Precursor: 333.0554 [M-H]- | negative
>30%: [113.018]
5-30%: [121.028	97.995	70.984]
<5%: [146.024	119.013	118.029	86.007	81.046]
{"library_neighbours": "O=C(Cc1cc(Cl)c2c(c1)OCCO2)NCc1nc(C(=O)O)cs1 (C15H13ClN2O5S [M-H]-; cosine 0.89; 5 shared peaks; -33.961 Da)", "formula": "C15H14N2O5S", "rdbe": "10", "smiles": "O=C(Cc1ccc2c(c1)OCCO2)NCc1nc(C(=O)O)cs1", "instrument": "Bruker timsTOF Pro 2", "collision_energy": "60 eV", "ccs": "174.1"}
